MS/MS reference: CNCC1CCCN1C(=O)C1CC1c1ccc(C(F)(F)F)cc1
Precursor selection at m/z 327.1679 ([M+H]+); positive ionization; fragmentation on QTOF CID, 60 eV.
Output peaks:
mz,intensity,formula
195.043,63,C11H6F3+
193.047,64,C11H7F2O+
185.058,17,C10H8F3+
165.052,100,
164.044,32,
159.043,25,C8H6F3+
145.048,45,
144.058,48,C10H8O+
127.055,63,
116.063,39,
115.055,23,
84.081,30,C5H10N+
